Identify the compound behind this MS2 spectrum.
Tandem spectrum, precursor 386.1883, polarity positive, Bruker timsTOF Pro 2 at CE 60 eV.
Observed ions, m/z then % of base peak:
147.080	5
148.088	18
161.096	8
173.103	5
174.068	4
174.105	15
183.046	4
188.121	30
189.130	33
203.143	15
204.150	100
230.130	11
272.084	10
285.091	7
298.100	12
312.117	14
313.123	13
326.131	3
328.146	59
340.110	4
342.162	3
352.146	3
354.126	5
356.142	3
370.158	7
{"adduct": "[M+H]+", "formula": "C21H24FN3O3", "rdbe": "11", "smiles": "COc1ccc(F)c(C(=O)Nc2ccc3c(c2)nc(C(C)(C)C)n3C)c1OC", "name": "N-(2-tert-butyl-1-methyl-1H-1,3-benzodiazol-5-yl)-6-fluoro-2,3-dimethoxybenzamide"}
